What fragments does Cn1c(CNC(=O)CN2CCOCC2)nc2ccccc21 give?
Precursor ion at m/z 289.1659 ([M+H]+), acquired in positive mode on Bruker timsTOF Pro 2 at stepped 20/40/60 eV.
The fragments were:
289.166: 100 [C15H21N4O2+]
202.098: 14 [C11H12N3O+]
174.103: 2 [C10H12N3+]
162.103: 2 [C9H12N3+]
160.088: 37 [C9H10N3+]
145.077: 20 [C9H9N2+]
133.077: 10 [C8H9N2+]
100.076: 93 [C5H10NO+]
92.050: 4 [C6H6N+]
